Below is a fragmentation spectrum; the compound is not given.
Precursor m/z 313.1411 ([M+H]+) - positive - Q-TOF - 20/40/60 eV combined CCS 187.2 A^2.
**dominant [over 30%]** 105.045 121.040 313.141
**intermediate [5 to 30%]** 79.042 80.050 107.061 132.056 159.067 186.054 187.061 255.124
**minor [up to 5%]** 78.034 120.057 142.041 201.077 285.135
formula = C15H16N6O2
groups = pyridine
smiles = CCC1(Cn2cc(-c3nc(-c4ccncc4)no3)nn2)COC1
